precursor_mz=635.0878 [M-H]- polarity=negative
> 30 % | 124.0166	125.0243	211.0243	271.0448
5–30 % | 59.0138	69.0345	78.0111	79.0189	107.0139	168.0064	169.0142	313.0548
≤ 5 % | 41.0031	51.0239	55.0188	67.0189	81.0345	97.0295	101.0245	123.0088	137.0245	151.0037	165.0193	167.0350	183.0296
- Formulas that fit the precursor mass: C25H14F6N8O6 (+1.6 ppm), C31H15F3N8O3S (+1.7 ppm), C27H24O18 (-1.9 ppm), C22H27F3O16S (-3.3 ppm); 626 CHNOPSFCl formulas within 5 ppm
- MolecularFormula: C27H24O18
- Ontology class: Phenylpropanoids and polyketides > Tannins
- Report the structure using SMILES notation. O=C(OCC1OC(OC(=O)c2cc(O)c(O)c(O)c2)C(O)C(OC(=O)c2cc(O)c(O)c(O)c2)C1O)c1cc(O)c(O)c(O)c1
- Record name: 1,3,6-Tris-o-(3,4,5-trihydroxybenzoyl)hexopyranose
- Instrument: Orbitrap ID-X, MSn scans merged into one pseudo-MS2
- Collision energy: NCE 20/40/45/60 merged
